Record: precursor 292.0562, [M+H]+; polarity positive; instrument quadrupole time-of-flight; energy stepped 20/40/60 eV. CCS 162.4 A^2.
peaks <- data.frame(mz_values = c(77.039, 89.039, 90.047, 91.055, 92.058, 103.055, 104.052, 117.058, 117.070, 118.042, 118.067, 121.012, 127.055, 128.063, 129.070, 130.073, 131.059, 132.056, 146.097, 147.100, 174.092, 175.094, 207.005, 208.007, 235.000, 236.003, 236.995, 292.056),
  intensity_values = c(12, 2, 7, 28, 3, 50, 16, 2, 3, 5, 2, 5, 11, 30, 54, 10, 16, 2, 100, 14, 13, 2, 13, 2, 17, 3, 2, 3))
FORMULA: C13H13N3OS2
NAME: N-cyclopropyl-2-phenyl-2-(1,3,4-thiadiazol-2-ylsulfanyl)acetamide
SMILES: O=C(NC1CC1)C(Sc1nncs1)c1ccccc1
